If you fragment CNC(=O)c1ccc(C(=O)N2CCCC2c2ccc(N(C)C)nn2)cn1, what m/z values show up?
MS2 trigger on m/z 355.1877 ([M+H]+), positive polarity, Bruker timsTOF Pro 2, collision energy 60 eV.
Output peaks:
161.095 | 1.00
133.078 | 0.94 <C8H9N2+>
132.069 | 0.79 <C8H8N2+>
176.119 | 0.73 <C10H14N3+>
118.053 | 0.67 <C7H6N2+>
131.061 | 0.66 <C8H7N2+>
160.087 | 0.57 <C9H10N3+>
106.066 | 0.47
132.082 | 0.42
119.062 | 0.33 <C7H7N2+>
118.065 | 0.30 <C8H8N+>
174.103 | 0.30 <C10H12N3+>
146.073 | 0.28 <C8H8N3+>
91.055 | 0.27
79.054 | 0.26
77.039 | 0.24
93.058 | 0.19
80.049 | 0.19 <C5H6N+>
108.045 | 0.17 <C6H6NO+>
116.050 | 0.17 <C8H6N+>
CCS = 193.4
